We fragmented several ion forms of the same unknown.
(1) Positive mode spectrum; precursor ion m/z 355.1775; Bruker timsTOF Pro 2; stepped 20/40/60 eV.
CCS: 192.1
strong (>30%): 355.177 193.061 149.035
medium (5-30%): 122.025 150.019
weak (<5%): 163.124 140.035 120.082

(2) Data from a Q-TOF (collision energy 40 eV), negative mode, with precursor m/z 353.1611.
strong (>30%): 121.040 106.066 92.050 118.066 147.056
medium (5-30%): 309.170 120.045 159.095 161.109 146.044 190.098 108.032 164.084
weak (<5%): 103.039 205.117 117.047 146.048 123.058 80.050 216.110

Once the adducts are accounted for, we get 354.1702 from 355.1775 as [M+H]+; 354.1684 from 353.1611 as [M-H]-.
1. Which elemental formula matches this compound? C19H22N4O3
2. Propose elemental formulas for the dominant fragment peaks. from the [M+H]+ precursor, 193.061 C9H9N2O3+, 163.124 C10H15N2+, 150.019 C7H4NO3+, 149.035 C7H5N2O2+, 122.025 C6H4NO2+
3. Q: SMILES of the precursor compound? O=C(O)c1ccc(C(=O)NCCN2CCN(c3ccccc3)CC2)nc1
